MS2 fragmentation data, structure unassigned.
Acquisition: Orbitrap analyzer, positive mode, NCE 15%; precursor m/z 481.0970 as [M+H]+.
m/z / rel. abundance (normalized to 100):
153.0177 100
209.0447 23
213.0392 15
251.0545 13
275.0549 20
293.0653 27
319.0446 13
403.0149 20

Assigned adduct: [M+H]+. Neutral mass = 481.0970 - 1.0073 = 480.0897 Da.
Neutral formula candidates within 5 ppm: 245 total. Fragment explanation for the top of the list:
C15H21FN6O7S2 0.0 ppm, 91%
C21H19F2N2O7P -0.1 ppm, 91%
C20H15F3N4O7 +0.9 ppm, 91%
C21H20O13 -1.4 ppm, 91%
Result: C21H20O13 (-1.4 ppm, RDBE 12). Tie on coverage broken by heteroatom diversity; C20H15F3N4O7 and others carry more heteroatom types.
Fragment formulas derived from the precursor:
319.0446 C15H11O8+, loss of an anhydrohexose (C6H10O5)
293.0653 C14H13O7+, loss of C7H8O6
275.0549 C14H11O6+, loss of C7H10O7
251.0545 C12H11O6+, loss of C9H10O7
213.0392 C9H9O6+, loss of C12H12O7
209.0447 C10H9O5+, loss of C11H12O8
153.0177 C7H5O4+, loss of C14H16O9
Suggested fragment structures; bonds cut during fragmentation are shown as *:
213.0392 *OC(*)COC(=O)c1cc(O)c(O)c(O)c1
209.0447 *C1OC(=O)c2cc(O)c(OC)c(O)c2C1*
153.0177 *C(=O)c1cc(O)c(O)c(O)c1
Is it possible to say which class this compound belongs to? Benzenoids / Benzene and substituted derivatives
Organism(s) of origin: Peltophorum africanum, Mallotus japonicus, Lotus japonicus and others
Final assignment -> 11-o-Galloylbergenin, C21H20O13, COc1c(O)cc2c(c1O)C1OC(COC(=O)c3cc(O)c(O)c(O)c3)C(O)C(O)C1OC2=O
Caveat: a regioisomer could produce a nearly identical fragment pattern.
